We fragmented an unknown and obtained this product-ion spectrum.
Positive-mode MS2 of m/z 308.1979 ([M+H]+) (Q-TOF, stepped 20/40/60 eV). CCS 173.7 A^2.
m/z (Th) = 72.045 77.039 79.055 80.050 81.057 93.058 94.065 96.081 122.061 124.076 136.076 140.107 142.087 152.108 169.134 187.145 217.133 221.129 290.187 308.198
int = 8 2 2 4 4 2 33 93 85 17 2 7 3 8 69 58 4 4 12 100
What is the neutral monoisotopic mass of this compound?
307.1896
Precursor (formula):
C16H26N3O3+
Q: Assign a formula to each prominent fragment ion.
169.134 C9H17N2O+, 122.061 C7H8NO+, 96.081 C6H10N+
Neutral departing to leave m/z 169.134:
C7H9NO2
Which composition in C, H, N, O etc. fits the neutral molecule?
C16H25N3O3
How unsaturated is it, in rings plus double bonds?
6
Deduced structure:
Cc1ccc(O)c(CN2CCCC(O)(CC(=O)N(C)C)C2)n1
